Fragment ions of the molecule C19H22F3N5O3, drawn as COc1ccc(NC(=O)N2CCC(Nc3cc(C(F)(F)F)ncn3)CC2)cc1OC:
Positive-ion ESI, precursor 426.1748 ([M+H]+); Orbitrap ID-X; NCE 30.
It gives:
273.0959[100] C11H12F3N4O+
84.0804[16] C5H10N+
164.0427[11] C5H5F3N3+
247.1164[7] C10H14F3N4+
190.0221[4]
208.0945[4]
67.0539[4] C5H7+
207.0912[4]
